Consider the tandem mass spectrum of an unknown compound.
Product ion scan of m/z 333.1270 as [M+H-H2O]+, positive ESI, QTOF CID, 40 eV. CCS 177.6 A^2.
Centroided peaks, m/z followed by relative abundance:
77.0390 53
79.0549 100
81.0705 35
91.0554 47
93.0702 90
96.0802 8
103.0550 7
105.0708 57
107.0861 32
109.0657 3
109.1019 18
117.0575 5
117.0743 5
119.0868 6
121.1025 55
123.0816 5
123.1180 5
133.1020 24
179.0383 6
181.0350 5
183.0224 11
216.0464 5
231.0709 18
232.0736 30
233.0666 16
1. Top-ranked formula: C17H22N2O4S
2. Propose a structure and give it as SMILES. CC1(O)CCOCC1C1CCCN1S(=O)(=O)c1ccccc1C#N
